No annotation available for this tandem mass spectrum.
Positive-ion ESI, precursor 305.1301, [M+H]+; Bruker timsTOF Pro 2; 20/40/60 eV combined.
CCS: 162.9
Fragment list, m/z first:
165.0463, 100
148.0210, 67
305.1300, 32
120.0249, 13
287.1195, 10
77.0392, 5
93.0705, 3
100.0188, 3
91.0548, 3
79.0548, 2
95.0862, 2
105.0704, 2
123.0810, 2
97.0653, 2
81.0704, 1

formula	C16H17FN2O3
smiles	N#Cc1c(F)cccc1C(=O)NC1CC(O)C12CCOCC2
